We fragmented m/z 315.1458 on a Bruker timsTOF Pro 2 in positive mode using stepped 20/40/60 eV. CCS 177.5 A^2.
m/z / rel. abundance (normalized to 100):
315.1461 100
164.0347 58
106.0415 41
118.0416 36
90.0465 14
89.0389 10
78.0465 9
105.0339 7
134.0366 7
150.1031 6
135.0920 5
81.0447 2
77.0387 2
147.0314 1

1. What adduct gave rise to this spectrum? [M+H]+
2. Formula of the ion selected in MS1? C16H19N4O3+
3. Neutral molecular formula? C16H18N4O3
4. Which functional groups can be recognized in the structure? amide, nitro, benzene ring, piperidine, pyrazole
5. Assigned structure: Cc1cc(C(=O)N2CCCC(c3ccn[nH]3)C2)ccc1[N+](=O)[O-]
6. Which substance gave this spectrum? 1-(3-methyl-4-nitrobenzoyl)-3-(1H-pyrazol-5-yl)piperidine
